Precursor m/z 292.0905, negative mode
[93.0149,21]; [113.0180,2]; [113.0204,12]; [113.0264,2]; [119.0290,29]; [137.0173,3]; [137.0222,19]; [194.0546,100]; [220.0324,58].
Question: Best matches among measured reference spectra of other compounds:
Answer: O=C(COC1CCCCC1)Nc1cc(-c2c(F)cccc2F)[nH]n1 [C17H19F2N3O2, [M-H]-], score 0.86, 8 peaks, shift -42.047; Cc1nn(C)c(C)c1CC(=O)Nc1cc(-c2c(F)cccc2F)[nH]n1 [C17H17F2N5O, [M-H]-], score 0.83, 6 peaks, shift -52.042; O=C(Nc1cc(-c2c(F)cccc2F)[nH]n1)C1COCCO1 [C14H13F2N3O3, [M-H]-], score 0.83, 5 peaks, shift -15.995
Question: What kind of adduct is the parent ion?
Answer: [M-H]-
Question: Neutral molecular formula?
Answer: C14H13F2N3O2
Question: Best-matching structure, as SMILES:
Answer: O=C(Nc1cc(-c2c(F)cccc2F)[nH]n1)C1CCCO1
Question: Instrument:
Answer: Bruker timsTOF Pro 2
Question: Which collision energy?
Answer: 60 eV
Question: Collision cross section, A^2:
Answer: 168.5
